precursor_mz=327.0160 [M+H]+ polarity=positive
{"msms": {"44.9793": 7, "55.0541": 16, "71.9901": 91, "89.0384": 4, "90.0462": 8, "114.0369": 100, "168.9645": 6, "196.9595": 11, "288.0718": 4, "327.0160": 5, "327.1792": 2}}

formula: C13H15BrN2OS
fragments: 196.9595 C8H6BrO+; 114.0369 C5H8NS+; 90.0462 C7H6+; 71.9901 C2H2NS+; 55.0541 C4H7+
rdbe: 7
smiles: Cc1ccc(C(=O)NC(=S)N2CCCC2)cc1Br
instrument: Orbitrap ID-X, MSn scans merged into one pseudo-MS2
collision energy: NCE 20/30/40/60 merged
